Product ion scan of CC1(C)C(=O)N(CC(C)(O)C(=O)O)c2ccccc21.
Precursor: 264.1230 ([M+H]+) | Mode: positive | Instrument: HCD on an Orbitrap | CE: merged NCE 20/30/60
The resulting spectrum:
Ion m/z,Abundance,Annotation
118.065,3,C8H8N+
130.065,3,C9H8N+
131.073,6,C9H9N+
132.080,6,C9H10N+
133.088,3,C9H11N+
143.073,3,C10H9N+
144.080,7,C10H10N+
146.096,7,C10H12N+
156.080,4,C11H10N+
157.088,47,C11H11N+
172.112,29,C12H14N+
190.123,6,C12H16NO+
200.107,3,C13H14NO+
218.117,100,C13H16NO2+
264.123,11,C14H18NO4+
